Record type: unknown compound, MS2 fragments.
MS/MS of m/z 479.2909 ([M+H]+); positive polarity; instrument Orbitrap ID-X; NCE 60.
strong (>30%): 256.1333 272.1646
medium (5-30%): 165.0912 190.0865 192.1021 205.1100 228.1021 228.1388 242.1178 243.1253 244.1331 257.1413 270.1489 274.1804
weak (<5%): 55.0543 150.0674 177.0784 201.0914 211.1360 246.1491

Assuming [M+H]+, subtracting the adduct gives 479.2909 - 1.0073 = 478.2836 Da for the neutral.
Accurate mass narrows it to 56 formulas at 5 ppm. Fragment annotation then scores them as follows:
C22H38N8O2S -0.5 ppm, 100%
C29H38N2O4 +1.0 ppm, 100%
C26H39FN2O5 -1.4 ppm, 100%
C24H39ClN6O2 +2.8 ppm, 100%
Coverage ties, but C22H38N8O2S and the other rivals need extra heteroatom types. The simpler C29H38N2O4 is right (+1.0 ppm; RDBE 12).
Here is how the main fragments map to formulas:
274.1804 C17H24NO2+, loss of C12H15NO2
272.1646 C17H22NO2+, loss of C12H17NO2
257.1413 C16H19NO2+, loss of C13H20NO2
256.1333 C16H18NO2+, loss of C13H21NO2
242.1178 C15H16NO2+, loss of C14H23NO2
Pieces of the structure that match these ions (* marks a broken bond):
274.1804 *C1CC2c3cc(OC)c(OC)cc3CCN2CC1CC
272.1646 *C1CC2c3cc(OC)c(OC)cc3CCN2CC1CC
242.1178 *C1CC2c3cc(OC)c(OC)cc3CCN2CC1*
Verdict: CCC1CN2CCc3cc(OC)c(OC)cc3C2CC1CC1=NCCc2cc(OC)c(OC)cc21 (formula C29H38N2O4).
What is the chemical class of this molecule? Emetine alkaloids
